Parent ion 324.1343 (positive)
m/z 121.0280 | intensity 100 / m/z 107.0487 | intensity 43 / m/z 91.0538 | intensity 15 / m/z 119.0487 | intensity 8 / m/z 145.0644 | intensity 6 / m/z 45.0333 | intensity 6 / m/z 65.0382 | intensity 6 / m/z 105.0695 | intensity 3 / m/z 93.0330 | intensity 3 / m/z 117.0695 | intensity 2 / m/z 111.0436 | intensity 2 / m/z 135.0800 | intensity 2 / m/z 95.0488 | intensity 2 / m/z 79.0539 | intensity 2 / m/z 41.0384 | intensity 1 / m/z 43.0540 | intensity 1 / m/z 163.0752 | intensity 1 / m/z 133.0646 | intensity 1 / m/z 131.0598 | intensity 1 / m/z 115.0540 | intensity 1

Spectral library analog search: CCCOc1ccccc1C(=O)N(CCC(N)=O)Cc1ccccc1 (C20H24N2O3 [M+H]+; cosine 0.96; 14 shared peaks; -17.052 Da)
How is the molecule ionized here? [M+H]+
Formula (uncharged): C18H17N3O3
Which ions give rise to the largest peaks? 121.0280 C7H5O2+, 107.0487 C7H7O+, 91.0538 C7H7+
Neutral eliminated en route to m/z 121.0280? C11H13N3O
Functional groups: amide; benzene ring
Structure, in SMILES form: CCCOc1ccccc1C(=O)Nc1nonc1-c1ccccc1
Instrument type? Orbitrap ID-X
CE: NCE 60%
